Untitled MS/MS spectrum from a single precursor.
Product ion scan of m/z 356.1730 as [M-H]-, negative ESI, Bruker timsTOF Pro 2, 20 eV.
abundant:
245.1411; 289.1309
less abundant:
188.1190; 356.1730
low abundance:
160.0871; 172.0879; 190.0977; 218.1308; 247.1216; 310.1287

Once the [M-H]- adduct is accounted for, M = 356.1730 + 1.0073 = 357.1803 Da.
Elemental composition C18H23N5O3 (+0.5 ppm, RDBE 10), picked from 45 formulas within 10 ppm.
Taking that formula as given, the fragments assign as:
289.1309 C14H17N4O3-, loss of C4H5N
247.1216 C12H15N4O2-, loss of C6H7NO
245.1411 C13H17N4O-, loss of C5H5NO2
188.1190 C11H14N3-, loss of C7H8N2O3
Substructures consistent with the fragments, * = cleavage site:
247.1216 *C(=O)NCC1CCC(=O)N(C)C1c1cnn(C)c1
So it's CN1C(=O)CCC(CNC(=O)c2conc2C2CC2)C1c1cnn(C)c1, which fits C18H23N5O3.
